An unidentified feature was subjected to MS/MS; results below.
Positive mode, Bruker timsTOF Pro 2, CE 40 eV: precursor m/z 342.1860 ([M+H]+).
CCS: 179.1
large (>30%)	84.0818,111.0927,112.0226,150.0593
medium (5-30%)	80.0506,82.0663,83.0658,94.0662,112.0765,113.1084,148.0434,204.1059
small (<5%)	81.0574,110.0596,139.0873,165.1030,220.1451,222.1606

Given [M+H]+, one obtains M = 342.1860 - 1.0073 = 341.1787 Da.
37 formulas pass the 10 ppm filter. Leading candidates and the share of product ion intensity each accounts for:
C16H27N3O3S +4.1 ppm, 96%
C10H28N7O2PS +7.2 ppm, 95%
C9H24FN9O2S +8.7 ppm, 95%
We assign C16H27N3O3S, which fits the MS/MS peaks best (+4.1 ppm; RDBE = 5).
Breaking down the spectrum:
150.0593 C5H12NO2S+, loss of C11H16N2O
112.0226 C5H6NS+, loss of C11H22N2O3
111.0927 C6H11N2+, loss of C10H17NO3S
84.0818 C5H10N+, loss of C11H18N2O3S; tetrahydropyridinium (piperidine type)
82.0663 C5H8N+, loss of C11H20N2O3S
The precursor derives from 1-(butane-1-sulfonyl)-4-(3-cyclopentyl-1,2,4-oxadiazol-5-yl)piperidine (C16H27N3O3S), SMILES c1(C2CCCC2)noc(C2CCN(S(=O)(=O)CCCC)CC2)n1.
Positional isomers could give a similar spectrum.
